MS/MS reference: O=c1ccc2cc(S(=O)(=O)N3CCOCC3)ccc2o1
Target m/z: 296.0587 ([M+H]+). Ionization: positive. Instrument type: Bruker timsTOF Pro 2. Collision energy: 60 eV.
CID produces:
S (>30%): m/z 89.0386 117.0337
M (5-30%): m/z 63.0232 86.0600 105.0336
W (<5%): m/z 77.0384 133.0291
